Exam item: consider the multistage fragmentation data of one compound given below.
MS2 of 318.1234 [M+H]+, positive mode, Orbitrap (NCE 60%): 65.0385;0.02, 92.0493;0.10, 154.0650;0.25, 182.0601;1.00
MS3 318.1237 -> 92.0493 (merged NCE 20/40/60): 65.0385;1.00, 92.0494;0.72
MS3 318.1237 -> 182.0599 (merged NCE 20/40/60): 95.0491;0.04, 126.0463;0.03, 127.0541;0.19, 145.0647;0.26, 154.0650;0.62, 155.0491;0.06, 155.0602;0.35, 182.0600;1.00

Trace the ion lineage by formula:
C19H16N3O2+ -(C13H10N2O2)-> C6H6N+
C19H16N3O2+ -(C7H8N2O)-> C12H8NO+
1. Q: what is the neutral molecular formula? C19H15N3O2
2. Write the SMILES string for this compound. O=C(CN1C(=O)c2cccc3cccc1c23)NCc1cccnc1
